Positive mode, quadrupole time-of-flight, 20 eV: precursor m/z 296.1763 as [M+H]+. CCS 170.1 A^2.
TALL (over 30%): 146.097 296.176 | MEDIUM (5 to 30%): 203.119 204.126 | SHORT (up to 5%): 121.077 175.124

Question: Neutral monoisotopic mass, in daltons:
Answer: 295.1685
Question: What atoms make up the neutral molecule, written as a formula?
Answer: C18H21N3O
Question: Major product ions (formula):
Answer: 204.126 C12H16N2O+; 203.119 C12H15N2O+; 146.097 C10H12N+
Question: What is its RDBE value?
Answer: 10
Question: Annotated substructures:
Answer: lactam, tertiary amine, benzene ring, pyridine
Question: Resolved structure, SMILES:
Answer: CN(Cc1ccccn1)C1CCCN(c2ccccc2)C1=O
